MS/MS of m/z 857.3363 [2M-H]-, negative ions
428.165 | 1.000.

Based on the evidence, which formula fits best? C22H27N3O4S
MS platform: Bruker timsTOF Pro 2
Energy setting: 40 eV
Collision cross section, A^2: 283.0
